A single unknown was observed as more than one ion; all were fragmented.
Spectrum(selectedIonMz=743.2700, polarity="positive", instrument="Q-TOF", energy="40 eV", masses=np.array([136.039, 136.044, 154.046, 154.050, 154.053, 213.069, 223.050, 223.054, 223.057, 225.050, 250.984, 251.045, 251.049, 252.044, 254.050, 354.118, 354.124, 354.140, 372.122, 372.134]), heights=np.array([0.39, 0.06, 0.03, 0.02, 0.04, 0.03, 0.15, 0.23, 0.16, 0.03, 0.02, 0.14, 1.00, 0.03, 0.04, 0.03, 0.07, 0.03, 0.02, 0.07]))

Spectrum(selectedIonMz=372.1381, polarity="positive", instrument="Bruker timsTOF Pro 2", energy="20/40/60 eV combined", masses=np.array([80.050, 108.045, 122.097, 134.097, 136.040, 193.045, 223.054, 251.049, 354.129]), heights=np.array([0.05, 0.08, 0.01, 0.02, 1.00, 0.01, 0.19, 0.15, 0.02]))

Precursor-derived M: 371.1314 from 743.2700 as [2M+H]+, 371.1308 from 372.1381 as [M+H]+.
{"formula": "C19H21N3O3S", "fragments": "from the [M+H]+ precursor, 223.054 C10H11N2O2S+; 136.040 C7H6NO2+; 108.045 C6H6NO+; 80.050 C5H6N+", "smiles": "Cc1ccc(C(=O)N2CSCC2C(=O)Nc2ccc(C)c(C)c2)c(=O)[nH]1"}
